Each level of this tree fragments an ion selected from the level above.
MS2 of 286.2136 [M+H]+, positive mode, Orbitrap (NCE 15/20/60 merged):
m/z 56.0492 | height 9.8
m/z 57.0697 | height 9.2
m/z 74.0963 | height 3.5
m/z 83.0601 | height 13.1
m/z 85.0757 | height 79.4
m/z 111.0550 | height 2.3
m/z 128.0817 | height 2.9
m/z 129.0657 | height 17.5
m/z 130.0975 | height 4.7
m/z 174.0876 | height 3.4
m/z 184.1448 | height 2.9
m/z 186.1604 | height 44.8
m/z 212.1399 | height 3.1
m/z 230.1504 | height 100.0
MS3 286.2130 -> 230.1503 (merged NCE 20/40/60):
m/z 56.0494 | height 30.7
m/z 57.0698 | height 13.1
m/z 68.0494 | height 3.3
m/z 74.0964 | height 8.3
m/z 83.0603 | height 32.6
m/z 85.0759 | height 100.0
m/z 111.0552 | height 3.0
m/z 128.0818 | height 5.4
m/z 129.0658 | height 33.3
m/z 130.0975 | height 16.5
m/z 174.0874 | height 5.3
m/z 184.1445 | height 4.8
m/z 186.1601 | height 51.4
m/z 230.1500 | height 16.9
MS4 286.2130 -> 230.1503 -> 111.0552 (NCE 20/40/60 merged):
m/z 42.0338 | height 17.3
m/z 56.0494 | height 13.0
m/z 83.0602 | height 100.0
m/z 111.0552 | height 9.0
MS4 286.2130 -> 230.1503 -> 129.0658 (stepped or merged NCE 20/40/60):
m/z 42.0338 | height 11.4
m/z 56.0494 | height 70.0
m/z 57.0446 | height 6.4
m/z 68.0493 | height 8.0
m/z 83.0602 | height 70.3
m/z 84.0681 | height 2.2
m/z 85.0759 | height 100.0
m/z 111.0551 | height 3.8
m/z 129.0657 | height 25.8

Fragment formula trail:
C14H28N3O3+ -(C4H8)-> C10H20N3O3+ -(C5H13NO2)-> C5H7N2O+
C14H28N3O3+ -(C4H8)-> C10H20N3O3+ -(C5H11NO)-> C5H9N2O2+
- Composition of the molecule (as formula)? C14H27N3O3
- SMILES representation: CC(C)(C)NC(=O)C1CN(C(=O)OC(C)(C)C)CCN1
